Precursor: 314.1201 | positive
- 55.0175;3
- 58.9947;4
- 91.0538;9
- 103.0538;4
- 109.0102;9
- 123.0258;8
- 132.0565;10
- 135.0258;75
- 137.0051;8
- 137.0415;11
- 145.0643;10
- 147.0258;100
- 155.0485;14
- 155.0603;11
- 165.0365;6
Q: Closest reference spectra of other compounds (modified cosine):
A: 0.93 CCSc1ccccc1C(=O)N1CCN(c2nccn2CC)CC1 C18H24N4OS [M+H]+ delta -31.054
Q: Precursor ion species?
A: [M+H-H2O]+
Q: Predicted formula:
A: C18H21NO3S
Q: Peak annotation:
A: 147.0258 C9H7S+, 137.0415 C8H9S+, 135.0258 C8H7S+, 132.0565 C9H8O+, 109.0102 C6H5S+
Q: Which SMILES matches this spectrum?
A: CCSc1ccccc1C(=O)NCC1(O)CCCc2occc21
Q: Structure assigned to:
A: 2-(ethylsulfanyl)-N-[(4-hydroxy-4,5,6,7-tetrahydro-1-benzofuran-4-yl)methyl]benzamide
Q: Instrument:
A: Orbitrap ID-X
Q: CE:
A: NCE 60
